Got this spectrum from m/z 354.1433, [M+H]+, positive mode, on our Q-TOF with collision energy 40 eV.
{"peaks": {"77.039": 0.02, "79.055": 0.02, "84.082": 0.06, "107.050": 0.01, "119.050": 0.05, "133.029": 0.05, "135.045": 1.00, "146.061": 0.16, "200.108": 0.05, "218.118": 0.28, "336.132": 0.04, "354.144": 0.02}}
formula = C17H18F3N3O2
smiles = O=C(O)c1ccccc1CN1CCC(n2ccc(C(F)(F)F)n2)CC1
